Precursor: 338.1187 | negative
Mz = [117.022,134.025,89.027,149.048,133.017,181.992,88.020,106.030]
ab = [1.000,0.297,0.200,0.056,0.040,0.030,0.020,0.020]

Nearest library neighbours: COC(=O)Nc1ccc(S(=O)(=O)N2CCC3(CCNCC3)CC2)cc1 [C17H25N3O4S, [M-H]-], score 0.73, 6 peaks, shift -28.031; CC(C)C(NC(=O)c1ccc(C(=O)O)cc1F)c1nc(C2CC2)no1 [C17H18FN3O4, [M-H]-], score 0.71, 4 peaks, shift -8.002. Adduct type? [M-H]-. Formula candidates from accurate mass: C10H16F3N7O3 (-2.1 ppm), C15H21N3O4S (+2.1 ppm), C12H20ClF2N5O2 (-4.1 ppm), C17H19F2NO4 (-6.6 ppm), C16H22NO5P (+7.1 ppm); 60 CHNOPSFCl formulas within 10 ppm. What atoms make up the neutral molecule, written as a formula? C15H21N3O4S. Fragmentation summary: 149.048 C8H7NO2-, 134.025 C7H4NO2-, 133.017 C7H3NO2-, 117.022 C7H3NO-, 89.027 C6H3N-. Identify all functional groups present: methoxy, secondary amine, sulfonamide, carbamate, benzene ring, pyrrolidine. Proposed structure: COC(=O)Nc1ccc(S(=O)(=O)N(C2CC2)C2CCNC2)cc1. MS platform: Bruker timsTOF Pro 2. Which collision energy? 60 eV. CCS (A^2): 181.1.
